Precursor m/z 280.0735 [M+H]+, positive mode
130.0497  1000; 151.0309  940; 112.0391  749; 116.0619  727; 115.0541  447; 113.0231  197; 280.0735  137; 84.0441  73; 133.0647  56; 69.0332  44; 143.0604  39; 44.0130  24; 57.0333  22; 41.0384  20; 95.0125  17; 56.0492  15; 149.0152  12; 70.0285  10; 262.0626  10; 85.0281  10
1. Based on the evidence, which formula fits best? C14H14ClNO3
2. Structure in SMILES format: O=C(O)C1CC1C(=O)NC1CCc2c(Cl)cccc21
3. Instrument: Orbitrap ID-X
4. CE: merged NCE 15/20/60
